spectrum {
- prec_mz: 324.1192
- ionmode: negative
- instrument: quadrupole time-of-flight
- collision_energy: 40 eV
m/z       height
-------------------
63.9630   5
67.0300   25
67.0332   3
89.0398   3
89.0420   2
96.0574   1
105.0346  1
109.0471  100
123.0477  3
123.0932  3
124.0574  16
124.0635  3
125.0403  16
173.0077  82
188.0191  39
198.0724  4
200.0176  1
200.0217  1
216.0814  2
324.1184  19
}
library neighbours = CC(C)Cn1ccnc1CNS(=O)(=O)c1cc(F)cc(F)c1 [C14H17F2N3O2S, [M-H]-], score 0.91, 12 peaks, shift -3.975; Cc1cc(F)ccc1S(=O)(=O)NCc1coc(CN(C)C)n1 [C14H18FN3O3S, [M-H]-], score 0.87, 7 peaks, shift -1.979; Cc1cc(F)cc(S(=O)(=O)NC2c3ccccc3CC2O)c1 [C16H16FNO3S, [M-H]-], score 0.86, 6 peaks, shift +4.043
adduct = [M-H]-
formula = C15H20FN3O2S
precursor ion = C15H19FN3O2S-
groups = sulfonamide; benzene ring; imidazole; aryl fluoride
smiles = Cc1cc(F)cc(S(=O)(=O)NCc2nccn2CC(C)C)c1
name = 3-fluoro-5-methyl-N-{[1-(2-methylpropyl)-1H-imidazol-2-yl]methyl}benzene-1-sulfonamide
